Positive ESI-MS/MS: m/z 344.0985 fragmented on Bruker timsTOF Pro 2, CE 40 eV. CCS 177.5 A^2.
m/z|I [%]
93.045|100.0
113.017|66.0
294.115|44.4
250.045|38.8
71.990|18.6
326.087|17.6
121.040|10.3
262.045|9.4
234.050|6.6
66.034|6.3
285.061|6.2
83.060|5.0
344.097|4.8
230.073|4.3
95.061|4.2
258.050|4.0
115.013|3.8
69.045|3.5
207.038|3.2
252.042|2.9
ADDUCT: [M+H]+
FORMULA: C16H14FN5OS
SMILES: Cc1cnc(C(=O)Nc2cc(F)ccc2Sc2nccn2C)cn1
